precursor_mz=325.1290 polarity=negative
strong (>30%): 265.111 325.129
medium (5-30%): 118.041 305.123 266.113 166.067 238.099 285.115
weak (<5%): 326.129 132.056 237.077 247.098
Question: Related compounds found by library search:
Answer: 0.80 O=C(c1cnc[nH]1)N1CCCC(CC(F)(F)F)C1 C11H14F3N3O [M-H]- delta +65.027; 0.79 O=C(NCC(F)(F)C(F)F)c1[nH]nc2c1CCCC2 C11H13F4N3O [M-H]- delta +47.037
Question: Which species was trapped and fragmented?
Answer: [M-H]-
Question: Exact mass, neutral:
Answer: 326.1354
Question: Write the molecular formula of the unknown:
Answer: C15H17F3N4O
Question: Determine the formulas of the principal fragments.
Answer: 305.123 C15H15F2N4O-; 265.111 C15H13N4O-; 118.041 C6H4N3-
Question: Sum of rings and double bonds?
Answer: 8
Question: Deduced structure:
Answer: O=C(NCc1nnc2ccccn12)C1CCCCC1C(F)(F)F
Question: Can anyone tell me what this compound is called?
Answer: N-({[1,2,4]triazolo[4,3-a]pyridin-3-yl}methyl)-2-(trifluoromethyl)cyclohexane-1-carboxamide
Question: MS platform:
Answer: Bruker timsTOF Pro 2
Question: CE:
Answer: stepped 20/40/60 eV
Question: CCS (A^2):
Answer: 169.7
